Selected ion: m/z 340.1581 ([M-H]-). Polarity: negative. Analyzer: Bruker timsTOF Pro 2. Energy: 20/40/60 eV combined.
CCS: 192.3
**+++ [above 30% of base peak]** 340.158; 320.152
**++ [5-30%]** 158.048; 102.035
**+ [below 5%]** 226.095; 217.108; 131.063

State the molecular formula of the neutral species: C18H20FN5O. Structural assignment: c1cc(C(=O)NCC2CC(F)CN2Cc2cnn(C)c2)ccc1C#N.
